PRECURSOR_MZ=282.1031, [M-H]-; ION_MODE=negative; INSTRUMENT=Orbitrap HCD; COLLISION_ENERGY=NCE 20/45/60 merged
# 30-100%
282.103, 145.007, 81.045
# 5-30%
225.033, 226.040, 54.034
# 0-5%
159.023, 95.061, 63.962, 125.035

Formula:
C11H17N5O2S
Annotation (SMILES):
c1(S(=O)(=O)Nc2cnn(C(C)(C)C)c2)ccnn1C
